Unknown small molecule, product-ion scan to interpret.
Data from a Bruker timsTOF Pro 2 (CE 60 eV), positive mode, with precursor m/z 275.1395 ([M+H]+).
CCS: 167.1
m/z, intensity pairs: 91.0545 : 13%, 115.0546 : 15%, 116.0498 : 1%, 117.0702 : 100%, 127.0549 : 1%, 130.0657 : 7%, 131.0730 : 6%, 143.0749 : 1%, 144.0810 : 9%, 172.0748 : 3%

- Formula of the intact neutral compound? C15H18N2O3
- Proper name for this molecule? 4-[(4,5-dimethyl-1H-indol-2-yl)formamido]butanoic acid
- Structural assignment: Cc1ccc2[nH]c(C(=O)NCCCC(=O)O)cc2c1C
